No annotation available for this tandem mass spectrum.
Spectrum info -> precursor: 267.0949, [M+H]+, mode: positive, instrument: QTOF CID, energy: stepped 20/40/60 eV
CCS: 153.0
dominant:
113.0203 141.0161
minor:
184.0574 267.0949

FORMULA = C13H12F2N2O2
SMILES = Cc1cc(CN(C)C(=O)c2cc(F)ccc2F)no1
